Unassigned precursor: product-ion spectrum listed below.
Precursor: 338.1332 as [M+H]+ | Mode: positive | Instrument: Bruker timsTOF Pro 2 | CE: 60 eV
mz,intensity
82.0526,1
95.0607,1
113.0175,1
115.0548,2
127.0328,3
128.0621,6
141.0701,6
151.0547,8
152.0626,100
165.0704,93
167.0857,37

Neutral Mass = 337.1249
Precursor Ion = C19H20N3OS+
Fragments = 167.0857 C13H11+, 165.0704 C13H9+, 127.0328 C5H7N2S+
Formula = C19H19N3OS
Rdbe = 12
Groups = amide, thioether, benzene ring, imidazole
Name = N-(diphenylmethyl)-2-[(1-methyl-1H-imidazol-2-yl)sulfanyl]acetamide
Smiles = Cn1ccnc1SCC(=O)NC(c1ccccc1)c1ccccc1
